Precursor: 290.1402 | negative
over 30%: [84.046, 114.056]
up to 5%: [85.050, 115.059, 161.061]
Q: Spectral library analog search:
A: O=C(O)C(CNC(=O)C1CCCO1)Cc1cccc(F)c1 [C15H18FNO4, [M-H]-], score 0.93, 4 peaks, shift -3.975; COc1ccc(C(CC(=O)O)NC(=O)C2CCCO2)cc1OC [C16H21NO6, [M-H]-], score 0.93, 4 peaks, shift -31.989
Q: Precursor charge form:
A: [M-H]-
Q: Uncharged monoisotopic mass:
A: 291.1471
Q: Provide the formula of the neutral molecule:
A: C16H21NO4
Q: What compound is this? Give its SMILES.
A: Cc1cccc(CC(CNC(=O)C2CCOC2)C(=O)O)c1
Q: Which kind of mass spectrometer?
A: Bruker timsTOF Pro 2
Q: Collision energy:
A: 60 eV
Q: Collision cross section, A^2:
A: 177.6
